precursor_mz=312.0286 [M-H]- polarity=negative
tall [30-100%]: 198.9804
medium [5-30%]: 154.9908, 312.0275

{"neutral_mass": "313.0353", "formula": "C13H12ClNO6", "fragments": "154.9908 C7H4ClO2-", "smiles": "O=C(O)C1COCCN1C(=O)c1cc(Cl)c2c(c1)OCO2", "instrument": "Bruker timsTOF Pro 2", "collision_energy": "20 eV", "ccs": "171.2"}
